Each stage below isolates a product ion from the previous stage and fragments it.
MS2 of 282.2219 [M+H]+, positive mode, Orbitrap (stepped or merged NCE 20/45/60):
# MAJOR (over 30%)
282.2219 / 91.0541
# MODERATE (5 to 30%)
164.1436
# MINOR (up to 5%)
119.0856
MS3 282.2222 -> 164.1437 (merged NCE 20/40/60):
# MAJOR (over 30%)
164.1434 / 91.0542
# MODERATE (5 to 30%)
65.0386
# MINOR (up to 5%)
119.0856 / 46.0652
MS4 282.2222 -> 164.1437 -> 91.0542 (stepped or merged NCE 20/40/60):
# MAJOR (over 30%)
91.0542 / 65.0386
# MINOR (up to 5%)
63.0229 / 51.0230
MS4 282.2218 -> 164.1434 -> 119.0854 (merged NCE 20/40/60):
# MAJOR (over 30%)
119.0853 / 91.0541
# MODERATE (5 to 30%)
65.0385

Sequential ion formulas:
C20H28N+ -(C9H10)-> C11H18N+ -(C4H11N)-> C7H7+
C20H28N+ -(C9H10)-> C11H18N+ -(C2H7N)-> C9H11+
Formula	C20H27N
Smiles	CCN(CCCc1ccccc1)CCCc1ccccc1
Name	Alverine
